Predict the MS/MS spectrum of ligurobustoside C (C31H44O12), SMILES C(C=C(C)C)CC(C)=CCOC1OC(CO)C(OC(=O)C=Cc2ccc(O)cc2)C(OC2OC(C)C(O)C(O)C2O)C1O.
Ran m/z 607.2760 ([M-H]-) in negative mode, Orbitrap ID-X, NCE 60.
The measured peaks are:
163.0398[3.4] C9H7O3-, 145.0292[100.0] C9H5O2-, 119.0499[11.2] C8H7O-, 117.0343[44.5] C8H5O-, 113.0240[4.0] C5H5O3-, 89.0243[2.1] C3H5O3-, 85.0291[4.4] C4H5O2-, 71.0136[5.6] C3H3O2-, 59.0135[12.2] C2H3O2-
